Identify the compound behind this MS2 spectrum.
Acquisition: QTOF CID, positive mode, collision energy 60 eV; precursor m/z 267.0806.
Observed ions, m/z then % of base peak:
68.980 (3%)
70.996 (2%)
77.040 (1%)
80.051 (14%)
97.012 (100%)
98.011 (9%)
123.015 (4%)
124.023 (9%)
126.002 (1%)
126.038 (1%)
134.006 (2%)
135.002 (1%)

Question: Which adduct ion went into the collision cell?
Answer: [M+H]+
Question: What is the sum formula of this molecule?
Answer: C12H14N2O3S
Question: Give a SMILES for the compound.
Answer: O=C(O)CN(C(=O)c1scnc1C1CC1)C1CC1
Question: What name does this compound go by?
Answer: 2-[N-cyclopropyl-1-(4-cyclopropyl-1,3-thiazol-5-yl)formamido]acetic acid
